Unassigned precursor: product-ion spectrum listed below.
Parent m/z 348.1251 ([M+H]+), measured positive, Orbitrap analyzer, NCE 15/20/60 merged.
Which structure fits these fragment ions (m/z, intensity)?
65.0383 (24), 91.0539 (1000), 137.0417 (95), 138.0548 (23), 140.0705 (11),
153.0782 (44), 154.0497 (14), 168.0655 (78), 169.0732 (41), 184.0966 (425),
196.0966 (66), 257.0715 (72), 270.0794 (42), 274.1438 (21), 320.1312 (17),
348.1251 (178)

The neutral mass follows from [M+H]+ as 348.1251 - 1.0073 = 347.1178 Da.
Mass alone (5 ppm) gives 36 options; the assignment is C18H21NO4S, error -3.8 ppm, RDBE 9.
My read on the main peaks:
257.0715 C11H15NO4S+, loss of C7H7
196.0966 C10H14NO3+, loss of C8H8OS
184.0966 C9H14NO3+, loss of C9H8OS
168.0655 C8H10NO3+, loss of C10H12OS
153.0782 C8H11NO2+, loss of C10H11O2S
137.0417 C8H9S+, loss of C10H13NO4
91.0539 C7H7+, loss of C11H15NO4S; benzyl/tropylium
Candidate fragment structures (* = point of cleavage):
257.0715 *SCC(=O)Nc1cc(OC)c(OC)c(OC)c1
184.0966 *Nc1cc(OC)c(OC)c(OC)c1
137.0417 *CSCc1ccccc1
91.0539 *Cc1ccccc1
The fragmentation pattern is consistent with COc1cc(NC(=O)CSCc2ccccc2)cc(OC)c1OC, formula C18H21NO4S.
